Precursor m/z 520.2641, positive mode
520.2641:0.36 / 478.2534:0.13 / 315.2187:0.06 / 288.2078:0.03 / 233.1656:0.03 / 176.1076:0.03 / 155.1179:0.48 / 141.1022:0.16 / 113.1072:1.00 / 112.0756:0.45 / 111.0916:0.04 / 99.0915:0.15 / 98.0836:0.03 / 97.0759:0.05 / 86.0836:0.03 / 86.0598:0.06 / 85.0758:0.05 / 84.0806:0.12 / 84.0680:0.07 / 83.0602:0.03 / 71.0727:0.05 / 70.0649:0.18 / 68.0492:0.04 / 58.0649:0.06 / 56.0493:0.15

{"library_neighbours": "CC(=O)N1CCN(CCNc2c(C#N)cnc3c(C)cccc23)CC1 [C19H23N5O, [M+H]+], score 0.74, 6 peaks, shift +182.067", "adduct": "[M+H]+", "formula": "C25H32F3N7O2", "diagnostic_ions": "84.0806 = tetrahydropyridinium (piperidine type)", "class": "Phenylpiperidines", "smiles": "CC(=O)N1CCN(CCOc2ccc(C3CCN(C4=Nn5c(nnc5C(F)(F)F)CC4)CC3)cc2)CC1", "instrument": "Orbitrap ID-X", "collision_energy": "NCE 20/45/60 merged"}
